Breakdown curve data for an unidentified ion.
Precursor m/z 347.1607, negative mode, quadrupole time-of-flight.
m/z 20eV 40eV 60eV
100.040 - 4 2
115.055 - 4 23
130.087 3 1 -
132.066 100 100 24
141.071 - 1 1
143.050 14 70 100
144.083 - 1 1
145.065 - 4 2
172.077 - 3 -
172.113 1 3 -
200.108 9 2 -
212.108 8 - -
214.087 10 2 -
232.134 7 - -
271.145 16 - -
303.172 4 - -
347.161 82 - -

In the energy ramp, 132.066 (C5H10NO3-) starts as the base peak and 143.050 (C10H7O-) ends as it.
{"adduct": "[M-H]-", "formula": "C18H24N2O5", "smiles": "COCCN(CC(=O)O)C(=O)CC1c2ccccc2CCN1C(C)=O"}
